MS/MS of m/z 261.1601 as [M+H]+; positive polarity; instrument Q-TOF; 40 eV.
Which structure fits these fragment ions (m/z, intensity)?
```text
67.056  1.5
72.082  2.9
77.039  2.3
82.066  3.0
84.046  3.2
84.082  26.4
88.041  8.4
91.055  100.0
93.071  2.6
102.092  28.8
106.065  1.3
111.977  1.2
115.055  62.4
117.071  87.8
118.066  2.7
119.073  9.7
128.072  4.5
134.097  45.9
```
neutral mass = 260.1525
precursor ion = C15H21N2O2+
diagnostic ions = 91.055 = benzyl/tropylium
formula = C15H20N2O2
rdbe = 7
smiles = O=C(NC1CC1c1ccccc1)N(CCO)C1CC1
